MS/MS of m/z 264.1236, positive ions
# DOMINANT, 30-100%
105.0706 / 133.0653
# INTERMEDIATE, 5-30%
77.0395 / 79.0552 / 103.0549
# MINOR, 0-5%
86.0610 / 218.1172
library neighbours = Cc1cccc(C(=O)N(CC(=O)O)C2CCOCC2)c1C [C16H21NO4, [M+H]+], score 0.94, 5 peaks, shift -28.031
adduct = [M+H]+
candidate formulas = C14H17NO4 (+2.1 ppm), C7H14F5N5 (-2.3 ppm), C15H13N5 (-2.9 ppm); 15 CHNOPSFCl formulas within 10 ppm
formula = C14H17NO4
groups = carboxylic acid, amide, benzene ring
smiles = Cc1ccc(C(=O)NC2CCOC2C(=O)O)cc1C
name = rac-(2R,3S)-3-(3,4-dimethylbenzamido)oxolane-2-carboxylic acid
instrument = Bruker timsTOF Pro 2
collision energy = 20/40/60 eV combined
ccs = 161.3
